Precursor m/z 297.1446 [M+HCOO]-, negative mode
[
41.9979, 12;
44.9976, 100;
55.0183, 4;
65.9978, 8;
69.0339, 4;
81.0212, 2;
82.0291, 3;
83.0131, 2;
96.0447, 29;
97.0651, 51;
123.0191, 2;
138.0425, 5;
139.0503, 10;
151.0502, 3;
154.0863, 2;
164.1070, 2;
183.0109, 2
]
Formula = C13H20N2O3
Precursor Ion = C14H21N2O5-
Diagnostic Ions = 41.9979 = cyanate
Groups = amide; alcohol
Smiles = Cc1noc(C)c1C(=O)NCC1(CO)CCCC1
Instrument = Orbitrap ID-X
Collision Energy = NCE 60
